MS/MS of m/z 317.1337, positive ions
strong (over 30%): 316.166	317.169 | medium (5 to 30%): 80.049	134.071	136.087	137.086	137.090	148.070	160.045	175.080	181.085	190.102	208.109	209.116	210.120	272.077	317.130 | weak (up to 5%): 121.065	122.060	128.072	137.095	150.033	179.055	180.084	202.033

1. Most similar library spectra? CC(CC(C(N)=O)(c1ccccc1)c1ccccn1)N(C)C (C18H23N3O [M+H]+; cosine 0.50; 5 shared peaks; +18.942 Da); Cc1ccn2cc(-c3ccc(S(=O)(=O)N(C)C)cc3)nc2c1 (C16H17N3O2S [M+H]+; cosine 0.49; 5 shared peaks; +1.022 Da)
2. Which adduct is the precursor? [M+H]+
3. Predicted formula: C14H21FN2O3S
4. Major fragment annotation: 272.077 C12H15FNO3S+; 190.102 C12H13FN+; 80.049 C5H6N+
5. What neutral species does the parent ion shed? C2H7N (dimethylamine or ethylamine) to 272.077
6. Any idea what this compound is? 3-(dimethylsulfamoyl)-N-[2-(4-fluoro-3-methylphenyl)ethyl]propanamide
7. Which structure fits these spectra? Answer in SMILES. Cc1cc(CCNC(=O)CCS(=O)(=O)N(C)C)ccc1F
8. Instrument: Bruker timsTOF Pro 2
9. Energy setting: stepped 20/40/60 eV
10. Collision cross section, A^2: 241.0
